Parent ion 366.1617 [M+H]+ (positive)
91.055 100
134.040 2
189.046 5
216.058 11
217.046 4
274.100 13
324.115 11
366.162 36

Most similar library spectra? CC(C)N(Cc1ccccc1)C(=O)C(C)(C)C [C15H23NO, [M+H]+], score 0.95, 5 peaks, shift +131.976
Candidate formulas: C21H20FN3O2 (+1.3 ppm), C9H26F2N7O2PS (-8.3 ppm), C11H24N7O5P (-8.8 ppm), C20H28ClNOS (-9.8 ppm); 75 CHNOPSFCl formulas within 10 ppm
Neutral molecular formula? C21H20FN3O2
What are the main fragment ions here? 324.115 C18H15FN3O2+, 274.100 C14H13FN3O2+, 216.058 C11H7FN3O+, 189.046 C10H6FN2O+, 91.055 C7H7+
Precursor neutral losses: C3H6 (propene) to 324.115; C7H8 (toluene) to 274.100
Structure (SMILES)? CC(C)N(Cc1ccccc1)C(=O)c1nn(-c2ccc(F)cc2)ccc1=O
MS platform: Bruker timsTOF Pro 2
Collision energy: stepped 20/40/60 eV
Collision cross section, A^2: 180.4
